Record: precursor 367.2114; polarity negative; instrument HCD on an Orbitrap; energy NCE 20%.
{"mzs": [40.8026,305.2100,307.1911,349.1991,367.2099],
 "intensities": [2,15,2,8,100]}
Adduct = [M-H]-
Neutral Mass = 368.2199
Formula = C20H32O6
Class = Diterpenoids
Groups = carboxylic acid; alcohol
Smiles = C=C1CCC2C(C)(CO)C(O)CCC2(C)C1CC=C(C(=O)O)C(O)CO
